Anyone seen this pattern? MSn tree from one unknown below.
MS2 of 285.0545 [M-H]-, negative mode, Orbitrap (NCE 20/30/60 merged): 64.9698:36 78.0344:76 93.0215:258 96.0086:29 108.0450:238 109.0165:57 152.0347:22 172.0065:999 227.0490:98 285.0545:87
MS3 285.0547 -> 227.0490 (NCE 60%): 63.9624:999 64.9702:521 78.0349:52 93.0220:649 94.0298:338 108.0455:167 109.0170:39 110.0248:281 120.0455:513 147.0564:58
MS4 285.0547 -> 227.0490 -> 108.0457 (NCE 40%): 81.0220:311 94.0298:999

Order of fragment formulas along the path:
C11H13N2O5S- -(C2H2O2)-> C9H11N2O3S- -(C3H5NO2S)-> C6H6NO-
1. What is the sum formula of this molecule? C11H14N2O5S
2. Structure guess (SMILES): C=CCN(CC(=O)O)S(=O)(=O)c1cncc(OC)c1
